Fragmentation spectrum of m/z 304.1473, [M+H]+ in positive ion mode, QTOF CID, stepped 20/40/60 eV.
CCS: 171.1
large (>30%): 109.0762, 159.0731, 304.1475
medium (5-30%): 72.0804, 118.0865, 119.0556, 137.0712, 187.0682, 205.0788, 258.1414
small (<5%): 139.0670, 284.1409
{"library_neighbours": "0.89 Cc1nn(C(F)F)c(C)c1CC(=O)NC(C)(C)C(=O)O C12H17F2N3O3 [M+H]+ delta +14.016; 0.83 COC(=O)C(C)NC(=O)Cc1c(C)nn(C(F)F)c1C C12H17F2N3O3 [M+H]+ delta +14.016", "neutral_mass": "303.1394", "formula": "C13H19F2N3O3", "neutral_losses": "CH2O2 (formic acid (or H2O + CO)) to 258.1414", "smiles": "Cc1nn(C(F)F)c(C)c1CC(=O)NC(C(=O)O)C(C)C"}
